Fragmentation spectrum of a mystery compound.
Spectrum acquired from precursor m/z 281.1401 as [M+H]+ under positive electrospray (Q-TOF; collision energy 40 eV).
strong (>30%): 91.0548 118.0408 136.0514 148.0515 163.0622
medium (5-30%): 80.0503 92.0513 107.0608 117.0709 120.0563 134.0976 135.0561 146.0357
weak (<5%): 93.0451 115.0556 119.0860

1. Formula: C16H16N4O
2. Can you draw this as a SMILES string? CCC(NC(=O)c1cnc2[nH]ncc2c1)c1ccccc1
